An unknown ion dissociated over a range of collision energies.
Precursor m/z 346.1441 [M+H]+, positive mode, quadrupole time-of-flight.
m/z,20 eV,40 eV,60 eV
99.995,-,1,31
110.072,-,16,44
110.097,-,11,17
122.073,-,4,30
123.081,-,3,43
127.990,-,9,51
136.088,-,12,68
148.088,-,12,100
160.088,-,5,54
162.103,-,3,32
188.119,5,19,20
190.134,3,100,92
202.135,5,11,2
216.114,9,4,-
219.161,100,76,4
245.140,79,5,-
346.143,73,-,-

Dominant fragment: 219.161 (C12H19N4+) at low energy, 148.088 (C8H10N3+) at high energy.
fragments: 245.140 C13H17N4O+; 219.161 C12H19N4+; 190.134 C11H16N3+; 188.119 C11H14N3+; 162.103 C9H12N3+; 160.088 C9H10N3+; 148.088 C8H10N3+; 136.088 C7H10N3+
formula: C17H20ClN5O
smiles: O=C(c1cc(Cl)c[nH]1)N1CC(c2nc(C3CC3)n[nH]2)C(C2CC2)C1
